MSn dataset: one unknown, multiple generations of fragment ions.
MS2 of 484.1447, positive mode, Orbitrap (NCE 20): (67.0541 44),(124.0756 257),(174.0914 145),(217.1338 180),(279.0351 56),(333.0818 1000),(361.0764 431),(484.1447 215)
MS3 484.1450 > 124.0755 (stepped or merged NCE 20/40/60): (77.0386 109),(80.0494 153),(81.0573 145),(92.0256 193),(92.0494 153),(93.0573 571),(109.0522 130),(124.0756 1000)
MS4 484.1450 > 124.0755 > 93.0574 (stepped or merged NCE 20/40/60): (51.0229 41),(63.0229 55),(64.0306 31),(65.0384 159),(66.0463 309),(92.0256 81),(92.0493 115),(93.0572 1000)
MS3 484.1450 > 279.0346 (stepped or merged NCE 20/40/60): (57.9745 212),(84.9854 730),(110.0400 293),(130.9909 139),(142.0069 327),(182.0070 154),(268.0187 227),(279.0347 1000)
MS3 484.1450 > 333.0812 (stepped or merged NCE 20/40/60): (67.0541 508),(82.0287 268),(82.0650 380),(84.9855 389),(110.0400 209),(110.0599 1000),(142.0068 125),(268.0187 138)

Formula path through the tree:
C23H23FN5O4S+ -(C16H13FN4O3S)-> C7H10NO+ -(CH3O)-> C6H7N+
C23H23FN5O4S+ -(C12H15NO2)-> C11H8FN4O2S+
C23H23FN5O4S+ -(C8H9NO2)-> C15H14FN4O2S+
- What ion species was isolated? [M+H]+
- Provide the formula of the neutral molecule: C23H22FN5O4S
- Report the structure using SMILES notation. COc1ccc(NC(=O)C2CCN(C(=O)c3nnc(C(=O)Nc4ccc(F)cc4)s3)CC2)cc1
- Which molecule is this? 1-{5-[(4-FLUOROPHENYL)CARBAMOYL]-1,3,4-THIADIAZOLE-2-CARBONYL}-N-(4-METHOXYPHENYL)PIPERIDINE-4-CARBOXAMIDE
